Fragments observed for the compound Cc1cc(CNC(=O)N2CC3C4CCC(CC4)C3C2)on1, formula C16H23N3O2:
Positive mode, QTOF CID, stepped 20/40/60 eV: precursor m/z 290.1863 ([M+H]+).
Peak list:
79.0556 ... 7 <C6H7+>
91.0554 ... 6 <C7H7+>
93.0711 ... 13 <C7H9+>
107.0864 ... 8 <C8H11+>
135.1177 ... 13 <C10H15+>
152.1445 ... 18 <C10H18N+>
178.1237 ... 57 <C11H16NO+>
290.1870 ... 100 <C16H24N3O2+>
